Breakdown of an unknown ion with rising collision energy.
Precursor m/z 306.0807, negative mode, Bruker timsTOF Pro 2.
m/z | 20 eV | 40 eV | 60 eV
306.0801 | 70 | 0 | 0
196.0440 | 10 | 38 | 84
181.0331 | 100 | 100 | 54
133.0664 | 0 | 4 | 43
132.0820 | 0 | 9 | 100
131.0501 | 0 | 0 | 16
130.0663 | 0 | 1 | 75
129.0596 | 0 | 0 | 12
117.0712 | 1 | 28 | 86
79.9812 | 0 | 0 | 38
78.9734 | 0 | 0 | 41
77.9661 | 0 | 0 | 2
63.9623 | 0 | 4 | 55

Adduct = [M-H]-
Formula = C15H17NO4S
Smiles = C#CCCC(NS(=O)(=O)c1ccc2c(c1)CCC2)C(=O)O
Name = (2S)-2-(2,3-dihydro-1H-indene-5-sulfonamido)hex-5-ynoic acid
